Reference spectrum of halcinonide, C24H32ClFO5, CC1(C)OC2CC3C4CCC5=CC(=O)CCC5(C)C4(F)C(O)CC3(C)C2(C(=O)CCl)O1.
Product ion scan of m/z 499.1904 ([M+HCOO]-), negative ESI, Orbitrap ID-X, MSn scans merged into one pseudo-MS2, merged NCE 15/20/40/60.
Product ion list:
44.998 575
123.081 75
433.177 121
453.183 999
499.189 217
